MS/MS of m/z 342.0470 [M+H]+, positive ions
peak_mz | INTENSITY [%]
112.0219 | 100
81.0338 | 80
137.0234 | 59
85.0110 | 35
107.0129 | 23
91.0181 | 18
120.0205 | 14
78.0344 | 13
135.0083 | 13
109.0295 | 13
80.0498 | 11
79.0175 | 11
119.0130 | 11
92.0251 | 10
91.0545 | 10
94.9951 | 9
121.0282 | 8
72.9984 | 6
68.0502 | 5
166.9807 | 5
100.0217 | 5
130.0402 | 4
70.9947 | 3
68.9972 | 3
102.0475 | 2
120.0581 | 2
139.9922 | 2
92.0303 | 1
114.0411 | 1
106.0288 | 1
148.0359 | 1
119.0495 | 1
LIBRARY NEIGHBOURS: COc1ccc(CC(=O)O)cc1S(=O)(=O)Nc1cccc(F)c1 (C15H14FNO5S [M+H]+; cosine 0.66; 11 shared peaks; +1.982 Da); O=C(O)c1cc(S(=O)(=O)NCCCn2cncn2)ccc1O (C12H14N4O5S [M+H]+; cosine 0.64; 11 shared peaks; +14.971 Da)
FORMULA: C14H15NO5S2
PRECURSOR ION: C14H16NO5S2+
FRAGMENTS: 137.0234 C7H5O3+; 112.0219 C5H6NS+; 85.0110 C4H5S+
SMILES: CCOc1ccc(S(=O)(=O)Nc2cscc2C)cc1C(=O)O
INSTRUMENT: Bruker timsTOF Pro 2
COLLISION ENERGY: 60 eV
CCS: 179.5
